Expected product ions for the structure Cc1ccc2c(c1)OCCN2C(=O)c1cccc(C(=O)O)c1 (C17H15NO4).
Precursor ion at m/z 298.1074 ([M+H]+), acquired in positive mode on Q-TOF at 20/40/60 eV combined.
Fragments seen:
tall, over 30%: 121.0292 [C7H5O2+]; 149.0245 [C8H5O3+]; 298.1077 [C17H16NO4+]
medium, 5 to 30%: 280.0978 [C17H14NO3+]
short, up to 5%: 93.0340 [C6H5O+]
